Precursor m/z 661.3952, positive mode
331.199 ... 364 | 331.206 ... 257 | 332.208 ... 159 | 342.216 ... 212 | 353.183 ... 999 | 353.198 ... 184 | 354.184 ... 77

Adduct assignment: [2M+H]+. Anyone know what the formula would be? C19H26N2O3. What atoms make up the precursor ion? C38H53N4O6+. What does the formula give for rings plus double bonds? 8. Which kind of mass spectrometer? Bruker timsTOF Pro 2. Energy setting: 20 eV. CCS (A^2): 255.3.
